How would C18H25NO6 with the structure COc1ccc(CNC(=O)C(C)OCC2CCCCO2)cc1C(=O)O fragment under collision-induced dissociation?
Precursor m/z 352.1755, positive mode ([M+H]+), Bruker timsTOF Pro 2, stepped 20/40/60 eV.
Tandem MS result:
77.039 , 8 | 81.070 , 2 | 105.034 , 10 | 133.029 , 42 | 149.060 , 6 | 165.055 , 100 | 334.165 , 4
Collision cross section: 183.8
